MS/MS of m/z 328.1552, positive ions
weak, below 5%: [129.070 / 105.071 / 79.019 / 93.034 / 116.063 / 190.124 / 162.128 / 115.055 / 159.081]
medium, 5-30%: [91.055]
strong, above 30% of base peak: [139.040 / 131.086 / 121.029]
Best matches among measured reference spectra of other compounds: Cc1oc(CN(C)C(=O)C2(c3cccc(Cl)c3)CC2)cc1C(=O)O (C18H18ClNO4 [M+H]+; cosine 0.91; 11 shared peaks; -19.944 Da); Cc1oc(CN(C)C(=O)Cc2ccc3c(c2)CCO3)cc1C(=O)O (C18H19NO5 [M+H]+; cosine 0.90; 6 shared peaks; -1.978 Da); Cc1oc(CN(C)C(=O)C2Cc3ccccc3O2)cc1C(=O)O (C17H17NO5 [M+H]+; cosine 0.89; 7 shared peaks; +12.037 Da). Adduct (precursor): [M+H]+. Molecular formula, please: C19H21NO4. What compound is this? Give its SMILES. c1(C)oc(CN(C)C(=O)C2(c3ccccc3C)CC2)cc1C(=O)O. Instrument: Bruker timsTOF Pro 2. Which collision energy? 40 eV. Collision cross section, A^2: 178.3.
